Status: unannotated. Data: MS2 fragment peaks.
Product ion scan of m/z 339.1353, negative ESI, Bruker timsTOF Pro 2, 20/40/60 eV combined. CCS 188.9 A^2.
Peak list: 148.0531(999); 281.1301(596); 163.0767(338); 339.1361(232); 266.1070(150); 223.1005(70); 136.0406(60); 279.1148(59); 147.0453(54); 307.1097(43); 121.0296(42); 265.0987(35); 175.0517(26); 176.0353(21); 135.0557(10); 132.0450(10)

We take [M-H]-, so the intact neutral weighs 339.1353 + 1.0073 = 340.1426 Da.
Neutral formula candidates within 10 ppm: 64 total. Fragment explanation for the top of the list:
C19H20N2O4 +0.8 ppm, 99%
C14H21ClN6O2 +3.3 ppm, 100%
C13H21N6O3P +3.8 ppm, 98%
C12H17FN8O3 +5.3 ppm, 98%
Result: C19H20N2O4 (+0.8 ppm, RDBE 11). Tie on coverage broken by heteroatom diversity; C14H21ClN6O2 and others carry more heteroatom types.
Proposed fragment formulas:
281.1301 C17H17N2O2-, loss of C2H2O2
266.1070 C16H14N2O2-, loss of C3H5O2
223.1005 C15H13NO-, loss of C4H6NO3
163.0767 C10H11O2-, loss of C9H8N2O2
148.0531 C9H8O2-, loss of C10H11N2O2
Likely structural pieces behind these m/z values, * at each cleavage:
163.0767 *Oc1ccc(CC=C)cc1OC
148.0531 *Oc1ccc(CC=C)cc1O*
Output: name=3-{2-[2-methoxy-4-(prop-2-en-1-yl)phenoxy]acetamido}benzamide; formula=C19H20N2O4; smiles=C=CCc1ccc(OCC(=O)Nc2cccc(C(N)=O)c2)c(OC)c1
